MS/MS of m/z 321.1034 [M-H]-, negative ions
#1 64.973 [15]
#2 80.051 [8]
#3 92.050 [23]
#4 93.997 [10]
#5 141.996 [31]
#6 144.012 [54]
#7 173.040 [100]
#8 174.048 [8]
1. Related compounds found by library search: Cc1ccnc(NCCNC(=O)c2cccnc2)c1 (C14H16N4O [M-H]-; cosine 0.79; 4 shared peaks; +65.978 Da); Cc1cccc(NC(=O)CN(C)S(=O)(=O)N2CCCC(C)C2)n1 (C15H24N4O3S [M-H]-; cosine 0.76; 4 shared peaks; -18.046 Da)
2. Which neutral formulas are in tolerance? C14H18N4O3S (+2.2 ppm), C16H16F2N2O3 (-6.9 ppm), C15H19N2O4P (+7.6 ppm), C18H20ClFO2 (-9.0 ppm); 62 CHNOPSFCl formulas within 10 ppm
3. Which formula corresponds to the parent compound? C14H18N4O3S
4. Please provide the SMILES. CNS(=O)(=O)c1cc(C(=O)NCCc2cccnc2)n(C)c1
5. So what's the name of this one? 1-methyl-4-(methylsulfamoyl)-N-[2-(pyridin-3-yl)ethyl]-1H-pyrrole-2-carboxamide
6. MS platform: Bruker timsTOF Pro 2
7. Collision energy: 40 eV
8. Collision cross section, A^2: 180.4
